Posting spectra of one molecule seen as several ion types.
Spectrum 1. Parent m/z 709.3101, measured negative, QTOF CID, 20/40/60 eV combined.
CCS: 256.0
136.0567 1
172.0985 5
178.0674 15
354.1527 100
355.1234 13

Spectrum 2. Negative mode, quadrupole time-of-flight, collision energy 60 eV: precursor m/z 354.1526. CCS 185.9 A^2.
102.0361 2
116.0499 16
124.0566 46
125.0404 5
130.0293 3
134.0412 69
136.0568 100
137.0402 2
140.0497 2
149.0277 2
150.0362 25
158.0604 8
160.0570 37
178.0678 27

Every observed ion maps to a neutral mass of 355.1587 from 709.3101 as [2M-H]-; 355.1599 from 354.1526 as [M-H]-.
Q: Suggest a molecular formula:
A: C18H23F2NO4
Q: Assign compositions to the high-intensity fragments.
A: from the [M-H]- precursor, 178.0678 C10H9FNO-, 160.0570 C10H7FN-, 158.0604 C10H8NO-, 116.0499 C8H6N-
Q: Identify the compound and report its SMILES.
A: C(CNC(=O)CCCc1c(F)cccc1F)(C(=O)O)C1CCOCC1
